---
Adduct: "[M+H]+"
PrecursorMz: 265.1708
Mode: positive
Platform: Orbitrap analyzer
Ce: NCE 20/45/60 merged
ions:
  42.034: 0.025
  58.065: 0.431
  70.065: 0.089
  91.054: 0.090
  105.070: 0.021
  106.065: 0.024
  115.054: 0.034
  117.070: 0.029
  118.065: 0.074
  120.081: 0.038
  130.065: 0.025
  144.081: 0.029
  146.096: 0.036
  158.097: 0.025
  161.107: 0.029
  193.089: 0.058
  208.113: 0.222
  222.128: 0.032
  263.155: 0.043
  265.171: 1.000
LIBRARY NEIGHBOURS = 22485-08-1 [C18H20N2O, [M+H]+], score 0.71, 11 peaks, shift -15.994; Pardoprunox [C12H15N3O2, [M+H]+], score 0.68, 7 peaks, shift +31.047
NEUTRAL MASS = 264.1626
FORMULA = C18H20N2
FRAGMENTS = 208.113 C15H14N+, 193.089 C14H11N+, 146.096 C10H12N+, 120.081 C8H10N+, 118.065 C8H8N+, 91.054 C7H7+, 70.065 C4H8N+, 58.065 C3H8N+
CLASS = Organoheterocyclic compounds > Benzazepines > Dibenzazepines
SMILES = CN1CCN2c3ccccc3Cc3ccccc3C2C1
NAME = mianserin
